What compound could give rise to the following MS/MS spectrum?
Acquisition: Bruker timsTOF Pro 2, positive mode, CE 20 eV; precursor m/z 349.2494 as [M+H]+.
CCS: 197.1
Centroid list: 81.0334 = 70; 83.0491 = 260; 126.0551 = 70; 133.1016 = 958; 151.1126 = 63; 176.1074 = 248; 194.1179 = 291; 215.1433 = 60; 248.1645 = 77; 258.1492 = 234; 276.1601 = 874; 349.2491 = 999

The [M+H]+ assignment implies a neutral mass of 349.2494 - 1.0073 = 348.2421 Da.
Within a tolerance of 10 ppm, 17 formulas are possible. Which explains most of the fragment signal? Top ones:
C13H32N8OS +0.4 ppm, 38%
C20H32N2O3 +2.4 ppm, 91%
C18H29FN6 -4.7 ppm, 30%
C25H32O -9.2 ppm, 42%
Peak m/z 276.1601 is consistent with C16H22NO3+, a subformula of C20H32N2O3 but not of C25H32O.
Formula C20H32N2O3 matches the most product ion signal (+2.4 ppm, 6 rings plus double bonds).
Observed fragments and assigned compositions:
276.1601 C16H22NO3+, loss of diethylamine (C4H11N)
258.1492 C16H20NO2+, loss of C4H13NO
248.1645 C15H22NO2+, loss of C5H11NO
194.1179 C11H16NO2+, loss of C9H17NO
176.1074 C11H14NO+, loss of C9H19NO2
133.1016 C10H13+, loss of C10H20N2O3
126.0551 C6H8NO2+, loss of C14H25NO
83.0491 C5H7O+, loss of C15H26N2O2
81.0334 C5H5O+, loss of C15H28N2O2
Substructures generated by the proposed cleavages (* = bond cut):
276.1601 *Cc1ccc(C(=O)NCC2CCC3(CCCCC3)O2)o1
194.1179 *C(=O)NCC1CCC2(CCCCC2)O1
81.0334 *Cc1ccc(*)o1
Output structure CCN(CC)Cc1ccc(C(=O)NCC2CCC3(CCCCC3)O2)o1, formula C20H32N2O3.
